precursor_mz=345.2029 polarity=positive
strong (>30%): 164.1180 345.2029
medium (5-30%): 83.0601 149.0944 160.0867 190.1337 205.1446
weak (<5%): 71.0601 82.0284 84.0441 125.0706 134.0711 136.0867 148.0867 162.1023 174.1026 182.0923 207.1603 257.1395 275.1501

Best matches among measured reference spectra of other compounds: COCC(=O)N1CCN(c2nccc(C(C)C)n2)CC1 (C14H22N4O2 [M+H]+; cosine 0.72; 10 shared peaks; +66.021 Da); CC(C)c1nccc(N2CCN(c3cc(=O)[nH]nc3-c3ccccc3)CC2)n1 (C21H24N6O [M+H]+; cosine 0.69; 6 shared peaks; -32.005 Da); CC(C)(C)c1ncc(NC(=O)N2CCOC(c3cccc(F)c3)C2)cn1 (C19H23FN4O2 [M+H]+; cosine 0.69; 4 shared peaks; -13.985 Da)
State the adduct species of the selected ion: [M+H]+
Q: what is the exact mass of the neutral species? 344.1961
Formulas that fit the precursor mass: C17H24N6O2 (-1.3 ppm), C12H24F4N6O (+2.5 ppm), C14H30F2N2O3S (+3.2 ppm), C10H29FN8S2 (+4.5 ppm), C14H25FN6O3 (-4.6 ppm); 17 CHNOPSFCl formulas within 5 ppm
Best-fit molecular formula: C17H24N6O2
Major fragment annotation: 190.1337 C11H16N3+, 164.1180 C9H14N3+, 149.0944 C8H11N3+
Unsaturation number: 9
Canonical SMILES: CCc1c(C)ncnc1N1CCN(c2cc(=O)n(C)c(=O)n2C)CC1
Instrument: Orbitrap ID-X
Which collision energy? NCE 20/45/60 merged
